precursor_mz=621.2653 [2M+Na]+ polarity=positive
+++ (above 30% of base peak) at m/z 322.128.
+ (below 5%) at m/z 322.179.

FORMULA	C15H17N5O2
PRECURSOR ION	C30H34N10NaO4+
FRAGMENTS	322.128 C15H17N5NaO2+
INSTRUMENT	Bruker timsTOF Pro 2
COLLISION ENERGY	20 eV
CCS	230.9
